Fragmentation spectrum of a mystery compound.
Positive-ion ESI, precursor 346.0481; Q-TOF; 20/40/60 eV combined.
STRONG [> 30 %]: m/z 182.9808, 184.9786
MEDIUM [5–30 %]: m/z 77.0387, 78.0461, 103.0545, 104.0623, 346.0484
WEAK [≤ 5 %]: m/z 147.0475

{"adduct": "[M+H]+", "neutral_mass": "345.0398", "precursor_ion": "C14H21BrNO2S+", "fragments": "182.9808 C8H8Br+; 104.0623 C8H8+; 103.0545 C8H7+; 78.0461 C6H6+; 77.0387 C6H5+", "diagnostic_ions": "77.0387 = phenyl", "formula": "C14H20BrNO2S", "rdbe": "5", "groups": "secondary amine; benzene ring; aryl bromide", "smiles": "Cc1cc(CNCC2(CS(C)(=O)=O)CC2)ccc1Br"}
